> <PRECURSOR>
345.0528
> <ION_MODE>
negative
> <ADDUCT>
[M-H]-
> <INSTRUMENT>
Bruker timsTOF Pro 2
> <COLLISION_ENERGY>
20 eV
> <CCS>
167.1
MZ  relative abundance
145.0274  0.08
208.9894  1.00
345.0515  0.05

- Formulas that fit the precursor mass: C13H16Cl2N4O3 (+0.4 ppm), C14H13F3N2O3S (+0.5 ppm), C11H14F4N2O4S (-2.8 ppm), C16H11F5O3 (-8.0 ppm); 122 CHNOPSFCl formulas within 10 ppm
- Which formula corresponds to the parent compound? C14H13F3N2O3S
- What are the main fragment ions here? 208.9894 C7H4F3O2S-; 145.0274 C7H4F3-
- Identified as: N-(5-cyclopropyl-3-methyl-1,2-oxazol-4-yl)-3-(trifluoromethyl)benzene-1-sulfonamide
- Annotation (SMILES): Cc1noc(C2CC2)c1NS(=O)(=O)c1cccc(C(F)(F)F)c1
